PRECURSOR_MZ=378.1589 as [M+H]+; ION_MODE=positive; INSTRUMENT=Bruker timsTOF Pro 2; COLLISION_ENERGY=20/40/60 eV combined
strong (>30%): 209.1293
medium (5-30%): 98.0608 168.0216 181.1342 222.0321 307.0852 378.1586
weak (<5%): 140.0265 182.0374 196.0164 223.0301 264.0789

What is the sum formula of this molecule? C19H24ClN3O3. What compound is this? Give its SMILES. O=C(N1CCCC1)N1CCCC(C(=O)N2CCOc3ccc(Cl)cc32)C1.
